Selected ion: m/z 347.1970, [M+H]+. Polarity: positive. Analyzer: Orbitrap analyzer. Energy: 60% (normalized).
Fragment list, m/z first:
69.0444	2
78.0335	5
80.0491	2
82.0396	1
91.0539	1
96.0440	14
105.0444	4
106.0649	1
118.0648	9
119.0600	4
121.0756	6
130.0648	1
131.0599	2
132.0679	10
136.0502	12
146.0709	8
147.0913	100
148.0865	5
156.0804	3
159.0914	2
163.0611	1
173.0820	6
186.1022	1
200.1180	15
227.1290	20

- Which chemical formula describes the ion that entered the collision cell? C20H23N6+
- Main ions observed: 227.1290 C13H15N4+; 147.0913 C9H11N2+; 132.0679 C8H8N2+
- Elemental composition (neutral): C20H22N6
- Elucidated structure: Cc1cccc(-c2nnc(C)c(N3CCN(c4ccccn4)CC3)n2)c1
- State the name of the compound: 6-METHYL-3-(3-METHYLPHENYL)-5-[4-(PYRIDIN-2-YL)PIPERAZIN-1-YL]-1,2,4-TRIAZINE
